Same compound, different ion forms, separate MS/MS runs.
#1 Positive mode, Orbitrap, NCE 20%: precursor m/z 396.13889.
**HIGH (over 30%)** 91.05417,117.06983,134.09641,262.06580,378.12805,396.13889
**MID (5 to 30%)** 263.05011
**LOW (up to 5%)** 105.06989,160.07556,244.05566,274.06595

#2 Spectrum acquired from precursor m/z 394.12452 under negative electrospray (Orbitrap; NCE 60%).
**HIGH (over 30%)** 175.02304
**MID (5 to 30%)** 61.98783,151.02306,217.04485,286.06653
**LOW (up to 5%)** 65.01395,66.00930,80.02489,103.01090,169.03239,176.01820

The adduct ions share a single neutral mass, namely 395.1316 from 396.13889 as [M+H]+; 395.1318 from 394.12452 as [M-H]-.
What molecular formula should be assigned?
C16H16F3N7O2
Determine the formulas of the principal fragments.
from the [M+H]+ precursor, 378.12805 C16H15F3N7O+, 262.06580 C7H7F3N7O+, 134.09641 C9H12N+, 117.06983 C9H9+, 91.05417 C7H7+
Elucidated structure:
Cc1nc(C(=O)NC(CO)Cc2ccccc2)nn1-c1n[nH]c(C(F)(F)F)n1
